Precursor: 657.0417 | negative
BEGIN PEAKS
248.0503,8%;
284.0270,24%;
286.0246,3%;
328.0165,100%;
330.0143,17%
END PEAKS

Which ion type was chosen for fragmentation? [2M-H]-
Neutral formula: C12H12ClN3O4S
Degrees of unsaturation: 8
MS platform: Bruker timsTOF Pro 2
Collision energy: stepped 20/40/60 eV
CCS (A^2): 229.1
